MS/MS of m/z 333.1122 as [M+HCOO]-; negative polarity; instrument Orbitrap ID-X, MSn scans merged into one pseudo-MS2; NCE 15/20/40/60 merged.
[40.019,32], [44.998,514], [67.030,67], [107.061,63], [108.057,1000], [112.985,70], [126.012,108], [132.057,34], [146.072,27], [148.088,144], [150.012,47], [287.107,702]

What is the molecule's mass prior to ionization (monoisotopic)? 288.1142. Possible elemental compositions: C15H17ClN4 (-0.6 ppm), C12H20N2O4S (-1.3 ppm), C20H16O2 (-3.6 ppm); 19 CHNOPSFCl formulas within 5 ppm. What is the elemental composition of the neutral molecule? C15H17ClN4. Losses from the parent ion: CH2O2 (formic acid from the adduct) to 287.107. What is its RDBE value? 9. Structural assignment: Cc1nccc(NC2CCN(c3ccc(Cl)cc3)C2)n1.
